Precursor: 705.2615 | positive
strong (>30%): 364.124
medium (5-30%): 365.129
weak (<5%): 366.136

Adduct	[2M+Na]+
Neutral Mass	341.1351
Formula	C16H18F3N3O2
Instrument	Bruker timsTOF Pro 2
Collision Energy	20 eV
Ccs	259.3
